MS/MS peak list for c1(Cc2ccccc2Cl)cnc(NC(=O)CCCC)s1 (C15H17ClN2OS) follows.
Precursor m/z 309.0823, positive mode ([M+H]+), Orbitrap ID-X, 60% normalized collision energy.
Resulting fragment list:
mz,intensity
57.070,129
113.016,22
125.015,999
225.025,937
